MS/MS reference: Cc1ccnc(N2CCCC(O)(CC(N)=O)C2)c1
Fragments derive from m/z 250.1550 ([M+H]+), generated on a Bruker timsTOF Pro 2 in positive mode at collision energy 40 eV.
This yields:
79.054/5[C6H7+]  81.070/3[C6H9+]  92.050/15[C6H6N+]  108.068/3[C6H8N2+]  109.076/22[C6H9N2+]  121.077/42[C7H9N2+]  124.076/3[C7H10NO+]  145.077/4[C9H9N2+]  146.084/3[C9H10N2+]  147.092/5[C9H11N2+]  159.093/10[C10H11N2+]  161.108/3[C10H13N2+]  171.093/4[C11H11N2+]  172.100/8[C11H12N2+]  173.107/6[C11H13N2+]  187.087/8[C11H11N2O+]  187.124/100[C12H15N2+]  189.137/3  191.119/10[C11H15N2O+]  215.119/4[C13H15N2O+]
